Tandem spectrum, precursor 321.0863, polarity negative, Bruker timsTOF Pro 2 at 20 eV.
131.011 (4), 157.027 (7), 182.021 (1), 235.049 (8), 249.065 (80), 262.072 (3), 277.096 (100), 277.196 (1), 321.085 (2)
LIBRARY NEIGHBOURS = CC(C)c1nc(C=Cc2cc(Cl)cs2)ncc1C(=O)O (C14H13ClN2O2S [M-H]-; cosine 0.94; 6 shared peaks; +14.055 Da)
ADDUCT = [M-H]-
FORMULA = C16H13F3N2O2
FRAGMENTS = 277.096 C15H12F3N2-, 249.065 C13H8F3N2-, 235.049 C12H6F3N2-
NEUTRAL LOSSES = CO2 (carbon dioxide) to 277.096
SMILES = c1(F)c(F)cc(C=Cc2ncc(C(=O)O)c(C(C)C)n2)cc1F
